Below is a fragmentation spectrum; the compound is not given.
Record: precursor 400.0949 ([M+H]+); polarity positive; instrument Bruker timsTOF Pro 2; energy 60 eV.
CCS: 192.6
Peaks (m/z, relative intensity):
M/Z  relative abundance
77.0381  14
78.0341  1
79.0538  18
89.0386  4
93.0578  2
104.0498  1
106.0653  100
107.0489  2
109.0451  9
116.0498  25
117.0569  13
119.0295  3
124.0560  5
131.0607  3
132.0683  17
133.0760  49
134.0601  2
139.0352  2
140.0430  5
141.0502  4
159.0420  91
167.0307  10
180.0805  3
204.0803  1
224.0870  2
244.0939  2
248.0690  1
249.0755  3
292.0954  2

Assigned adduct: [M+H]+. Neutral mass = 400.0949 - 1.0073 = 399.0876 Da.
formula_candidates=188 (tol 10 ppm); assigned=C17H16F3N3O3S; error=+2.9 ppm; rdbe=10
Interpretation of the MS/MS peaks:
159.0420 C8H6F3+, loss of C9H11N3O3S
133.0760 C8H9N2+, loss of C9H8F3NO3S
132.0683 C8H8N2+, loss of C9H9F3NO3S
116.0498 C8H6N+, loss of C9H11F3N2O3S
106.0653 C7H8N+, loss of C10H9F3N2O3S
79.0538 C6H7+, loss of C11H10F3N3O3S
77.0381 C6H5+, loss of C11H12F3N3O3S; phenyl
Thus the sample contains N-(1-sulfamoyl-2,3-dihydro-1H-indol-6-yl)-2-[3-(trifluoromethyl)phenyl]acetamide (C17H16F3N3O3S), drawn as NS(=O)(=O)N1CCc2ccc(NC(=O)Cc3cccc(C(F)(F)F)c3)cc21.
